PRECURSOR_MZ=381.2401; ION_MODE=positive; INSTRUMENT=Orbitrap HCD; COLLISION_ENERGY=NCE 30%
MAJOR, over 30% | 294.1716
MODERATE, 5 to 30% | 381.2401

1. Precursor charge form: [M+H]+
2. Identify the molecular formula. C21H28N6O
3. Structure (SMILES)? Cc1c(C)n(Cc2ccncc2)c2ncnc(NCCCN3CCOCC3)c12
